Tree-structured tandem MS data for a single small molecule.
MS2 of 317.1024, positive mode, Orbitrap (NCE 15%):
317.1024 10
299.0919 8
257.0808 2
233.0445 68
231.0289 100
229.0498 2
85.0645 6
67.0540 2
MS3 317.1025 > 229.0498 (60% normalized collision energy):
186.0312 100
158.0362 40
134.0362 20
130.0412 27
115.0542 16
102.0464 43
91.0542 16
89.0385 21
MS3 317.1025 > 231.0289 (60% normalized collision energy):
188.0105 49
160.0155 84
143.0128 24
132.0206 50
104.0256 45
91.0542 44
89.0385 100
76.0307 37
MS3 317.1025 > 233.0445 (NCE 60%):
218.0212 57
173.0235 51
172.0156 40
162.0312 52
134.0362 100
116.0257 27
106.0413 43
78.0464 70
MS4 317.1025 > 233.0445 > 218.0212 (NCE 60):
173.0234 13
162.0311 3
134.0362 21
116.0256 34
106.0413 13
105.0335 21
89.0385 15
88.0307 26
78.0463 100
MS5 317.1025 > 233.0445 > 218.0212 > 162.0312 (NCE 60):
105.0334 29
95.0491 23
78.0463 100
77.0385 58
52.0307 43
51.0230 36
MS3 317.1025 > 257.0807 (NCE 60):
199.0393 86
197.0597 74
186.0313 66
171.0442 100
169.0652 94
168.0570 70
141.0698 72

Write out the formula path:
C17H17O6+ -(C4H8O2)-> C13H9O4+
C17H17O6+ -(C5H10O)-> C12H7O5+
C17H17O6+ -(C5H8O)-> C12H9O5+ -(CH3)-> C11H6O5+ -(C2O2)-> C9H6O3+
C17H17O6+ -(C2H4O2)-> C15H13O4+
1. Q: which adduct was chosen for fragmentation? [M+H]+
2. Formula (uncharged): C17H16O6
3. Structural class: Coumarins and derivatives / Furanocoumarins
4. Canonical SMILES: C=C(C)C(O)COc1c2ccoc2c(OC)c2oc(=O)ccc12
5. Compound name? Apaensin
6. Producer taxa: Angelica dahurica
